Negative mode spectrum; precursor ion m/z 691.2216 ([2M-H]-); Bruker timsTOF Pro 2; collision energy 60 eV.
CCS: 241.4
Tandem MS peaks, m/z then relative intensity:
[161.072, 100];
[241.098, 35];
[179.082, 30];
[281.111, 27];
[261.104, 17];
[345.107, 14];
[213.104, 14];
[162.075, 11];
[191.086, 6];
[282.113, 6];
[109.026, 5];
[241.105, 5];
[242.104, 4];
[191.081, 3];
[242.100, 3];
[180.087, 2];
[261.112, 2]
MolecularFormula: C15H17F3N2O4. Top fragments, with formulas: 281.111 C14H15F2N2O2-, 261.104 C14H14FN2O2-, 241.098 C14H13N2O2-, 179.082 C9H11N2O2-, 161.072 C9H9N2O-. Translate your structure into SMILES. CC(C)c1cc(C(=O)N2CC(C(=O)O)C(C(F)(F)F)C2)cc(O)n1.
